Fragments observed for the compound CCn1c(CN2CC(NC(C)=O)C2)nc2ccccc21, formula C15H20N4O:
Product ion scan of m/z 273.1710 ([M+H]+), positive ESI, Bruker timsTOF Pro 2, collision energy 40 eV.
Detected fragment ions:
strong (>30%): 147.093 159.093
medium (5-30%): 91.055 92.050 118.066 119.061 127.087 131.061
weak (<5%): 104.051 133.076
